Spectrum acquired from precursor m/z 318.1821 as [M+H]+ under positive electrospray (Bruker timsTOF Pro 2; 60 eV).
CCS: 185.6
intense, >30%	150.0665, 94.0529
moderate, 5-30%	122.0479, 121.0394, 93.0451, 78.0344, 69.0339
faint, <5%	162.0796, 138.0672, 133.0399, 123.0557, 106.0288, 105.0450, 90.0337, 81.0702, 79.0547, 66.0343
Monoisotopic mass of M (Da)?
317.1739
Which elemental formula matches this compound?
C17H23N3O3
What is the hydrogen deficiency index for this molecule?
8
Molecular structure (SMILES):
COCCC1(C)CN(C(=O)c2ccnc(NC(=O)C3CC3)c2)C1
